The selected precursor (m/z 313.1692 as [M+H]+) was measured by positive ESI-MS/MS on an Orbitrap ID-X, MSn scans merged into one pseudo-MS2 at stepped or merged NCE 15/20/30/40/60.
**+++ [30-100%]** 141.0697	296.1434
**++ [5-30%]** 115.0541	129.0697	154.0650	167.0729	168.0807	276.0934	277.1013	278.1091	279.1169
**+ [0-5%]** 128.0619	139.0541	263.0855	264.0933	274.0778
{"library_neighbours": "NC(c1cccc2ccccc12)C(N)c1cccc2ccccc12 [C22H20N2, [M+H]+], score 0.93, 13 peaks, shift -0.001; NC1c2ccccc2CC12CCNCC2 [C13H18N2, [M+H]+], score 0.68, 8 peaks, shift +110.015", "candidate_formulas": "C12H18F2N8 (-1.0 ppm), C15H30Cl2O2 (-1.2 ppm), C14H21F5N2 (-1.8 ppm), C22H20N2 (-2.3 ppm); 14 CHNOPSFCl formulas within 5 ppm", "formula": "C22H20N2", "fragments": "296.1434 C22H18N+, 279.1169 C22H15+, 278.1091 C22H14+, 168.0807 C12H10N+, 141.0697 C11H9+", "neutral_losses": "H3N (ammonia) to 296.1434", "groups": "primary amine, benzene ring", "name": "(1S,2S)-1,2-di(naphthalen-2-yl)ethane-1,2-diamine", "smiles": "NC(c1ccc2ccccc2c1)C(N)c1ccc2ccccc2c1"}
